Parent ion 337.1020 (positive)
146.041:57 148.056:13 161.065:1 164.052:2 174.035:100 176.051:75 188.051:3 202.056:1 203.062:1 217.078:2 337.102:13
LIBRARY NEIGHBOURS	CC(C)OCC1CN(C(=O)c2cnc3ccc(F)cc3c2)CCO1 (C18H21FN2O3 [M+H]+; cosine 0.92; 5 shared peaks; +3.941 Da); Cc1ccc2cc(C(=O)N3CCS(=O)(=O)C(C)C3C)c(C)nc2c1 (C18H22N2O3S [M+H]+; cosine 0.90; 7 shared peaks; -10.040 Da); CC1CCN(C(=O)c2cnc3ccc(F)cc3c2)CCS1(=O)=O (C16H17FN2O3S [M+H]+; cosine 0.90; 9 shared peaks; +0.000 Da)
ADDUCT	[M+H]+
CANDIDATE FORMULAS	C16H17FN2O3S (+1.0 ppm), C14H19F3N2S2 (+1.6 ppm), C15H19ClF2O4 (+2.2 ppm), C14H21ClO7 (-8.5 ppm); 93 CHNOPSFCl formulas within 10 ppm
FORMULA	C16H17FN2O3S
RDBE	9
SMILES	CC1CN(C(=O)c2cnc3ccc(F)cc3c2)CCS(=O)(=O)C1
INSTRUMENT	Bruker timsTOF Pro 2
COLLISION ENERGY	40 eV
CCS	176.7
